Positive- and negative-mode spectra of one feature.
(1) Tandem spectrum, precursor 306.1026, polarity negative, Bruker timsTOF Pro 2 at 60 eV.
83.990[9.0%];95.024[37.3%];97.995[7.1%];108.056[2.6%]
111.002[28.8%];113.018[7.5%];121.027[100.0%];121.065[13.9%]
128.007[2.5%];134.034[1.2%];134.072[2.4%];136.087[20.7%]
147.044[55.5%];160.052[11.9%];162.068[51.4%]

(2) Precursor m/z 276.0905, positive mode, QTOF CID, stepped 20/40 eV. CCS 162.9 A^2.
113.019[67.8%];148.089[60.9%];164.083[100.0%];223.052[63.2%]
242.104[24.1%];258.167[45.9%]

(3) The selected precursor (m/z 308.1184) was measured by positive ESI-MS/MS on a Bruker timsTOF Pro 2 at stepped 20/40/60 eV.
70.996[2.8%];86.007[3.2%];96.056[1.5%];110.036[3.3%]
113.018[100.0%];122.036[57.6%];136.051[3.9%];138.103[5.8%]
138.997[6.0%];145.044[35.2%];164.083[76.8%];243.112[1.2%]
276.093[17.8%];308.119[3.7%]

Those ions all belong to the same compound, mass 307.1099 from 306.1026 as [M-H]-; 307.1094 from 276.0905 as [M+H-CH3OH]+; 307.1111 from 308.1184 as [M+H]+.
FORMULA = C13H17N5O2S
FRAGMENTS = from the [M+H]+ precursor, 276.093 C12H14N5OS+; 164.083 C8H10N3O+; 145.044 C5H9N2OS+; 122.036 C5H4N3O+; 113.018 C4H5N2S+
SMILES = COCc1csc(NC(=O)Nc2cc(C3CC3C)n[nH]2)n1
